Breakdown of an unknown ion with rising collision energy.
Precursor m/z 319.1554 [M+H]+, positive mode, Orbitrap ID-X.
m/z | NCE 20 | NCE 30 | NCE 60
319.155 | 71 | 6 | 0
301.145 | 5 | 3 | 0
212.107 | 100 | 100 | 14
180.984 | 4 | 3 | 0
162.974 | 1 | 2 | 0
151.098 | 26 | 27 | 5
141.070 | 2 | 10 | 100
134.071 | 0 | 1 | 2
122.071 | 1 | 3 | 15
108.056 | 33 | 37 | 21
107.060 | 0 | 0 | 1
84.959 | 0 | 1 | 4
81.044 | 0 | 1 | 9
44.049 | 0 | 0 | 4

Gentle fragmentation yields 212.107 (C14H14NO+) as the main ion, while stronger fragmentation makes 141.070 (C11H9+) the main ion.
fragments: 212.107 C14H14NO+; 151.098 C7H11N4+; 141.070 C11H9+; 122.071 C6H8N3+; 108.056 C5H6N3+
formula: C19H18N4O
smiles: O=C(Cc1cccc2ccccc12)NCCn1ccn2nccc12
